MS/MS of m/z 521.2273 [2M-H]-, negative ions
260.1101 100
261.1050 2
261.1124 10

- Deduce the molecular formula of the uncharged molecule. C12H17F2NO3
- Instrument: Bruker timsTOF Pro 2
- CE: 20 eV
- CCS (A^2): 218.4
